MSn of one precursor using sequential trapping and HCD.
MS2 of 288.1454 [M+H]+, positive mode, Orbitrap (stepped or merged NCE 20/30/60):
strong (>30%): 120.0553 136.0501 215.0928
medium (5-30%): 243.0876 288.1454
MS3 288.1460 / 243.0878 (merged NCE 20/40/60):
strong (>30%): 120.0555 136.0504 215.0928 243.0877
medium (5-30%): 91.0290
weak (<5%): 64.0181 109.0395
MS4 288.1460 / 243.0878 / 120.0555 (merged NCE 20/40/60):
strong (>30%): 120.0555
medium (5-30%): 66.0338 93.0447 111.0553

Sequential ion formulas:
C14H18N5O2+, minus C2H7N gives C12H11N4O2+, minus C6H5NO2 gives C6H6N3+
Formula: C14H17N5O2
Smiles: CN(C)C(=O)C1CCCN1C(=O)c1nccn2ccnc12
